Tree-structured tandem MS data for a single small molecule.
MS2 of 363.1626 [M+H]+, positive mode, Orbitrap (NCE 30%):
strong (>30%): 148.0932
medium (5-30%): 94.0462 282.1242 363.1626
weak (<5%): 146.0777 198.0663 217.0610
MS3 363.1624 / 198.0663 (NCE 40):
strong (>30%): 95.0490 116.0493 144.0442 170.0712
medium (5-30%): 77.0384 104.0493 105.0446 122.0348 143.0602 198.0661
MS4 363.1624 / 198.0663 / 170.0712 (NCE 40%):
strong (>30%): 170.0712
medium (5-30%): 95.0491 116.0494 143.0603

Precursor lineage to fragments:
C18H21F2N4O2+, minus C7H13F2NO gives C11H8N3O+, minus CO gives C10H8N3+
formula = C18H20F2N4O2
smiles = O=C(NC1CCN(CC(F)F)CC1)c1cnc(Oc2ccccc2)cn1
name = N-[1-(2,2-difluoroethyl)piperidin-4-yl]-5-phenoxypyrazine-2-carboxamide
